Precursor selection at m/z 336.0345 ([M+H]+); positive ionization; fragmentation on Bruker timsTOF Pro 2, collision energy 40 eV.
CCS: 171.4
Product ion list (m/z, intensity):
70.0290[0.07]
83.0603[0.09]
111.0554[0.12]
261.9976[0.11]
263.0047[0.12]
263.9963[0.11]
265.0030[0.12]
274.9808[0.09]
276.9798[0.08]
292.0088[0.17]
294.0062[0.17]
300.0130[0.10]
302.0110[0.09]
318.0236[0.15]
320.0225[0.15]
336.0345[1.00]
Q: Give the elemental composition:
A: C14H14BrN3O2
Q: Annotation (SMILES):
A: OC1CN(c2ccnc(-c3ccc(Br)cc3)n2)CC1O
